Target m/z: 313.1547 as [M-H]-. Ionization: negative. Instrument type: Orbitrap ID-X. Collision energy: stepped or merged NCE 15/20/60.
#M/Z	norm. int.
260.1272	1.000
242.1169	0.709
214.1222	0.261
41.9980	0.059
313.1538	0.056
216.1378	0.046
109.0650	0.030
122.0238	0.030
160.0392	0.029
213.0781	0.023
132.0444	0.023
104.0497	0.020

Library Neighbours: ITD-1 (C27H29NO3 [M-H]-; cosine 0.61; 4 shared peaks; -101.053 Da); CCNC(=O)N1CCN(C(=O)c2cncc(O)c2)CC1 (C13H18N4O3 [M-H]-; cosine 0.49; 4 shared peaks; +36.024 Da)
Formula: C18H22N2O3
Precursor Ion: C18H21N2O3-
Smiles: N#CCCN(Cc1ccccc1)C(=O)C1CCCCC1C(=O)O
